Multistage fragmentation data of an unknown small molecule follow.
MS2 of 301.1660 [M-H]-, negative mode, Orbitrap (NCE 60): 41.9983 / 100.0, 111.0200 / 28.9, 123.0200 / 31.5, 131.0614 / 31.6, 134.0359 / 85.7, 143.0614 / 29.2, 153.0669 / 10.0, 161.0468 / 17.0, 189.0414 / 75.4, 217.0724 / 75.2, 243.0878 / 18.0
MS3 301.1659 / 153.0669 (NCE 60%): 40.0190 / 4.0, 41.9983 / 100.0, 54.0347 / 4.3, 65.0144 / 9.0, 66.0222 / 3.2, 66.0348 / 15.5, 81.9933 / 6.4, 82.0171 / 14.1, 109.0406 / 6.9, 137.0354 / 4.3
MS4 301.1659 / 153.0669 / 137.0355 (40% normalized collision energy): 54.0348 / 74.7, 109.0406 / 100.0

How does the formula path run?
C16H21N4O2-, minus C9H12N2 gives C7H9N2O2-, minus CH4 gives C6H5N2O2-
formula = C16H22N4O2
class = Amino acids, peptides, and analogues
name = Aurantiamine
smiles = C=CC(C)(C)c1[nH]cnc1C=C1NC(=O)C(C(C)C)NC1=O
main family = Trichocomaceae
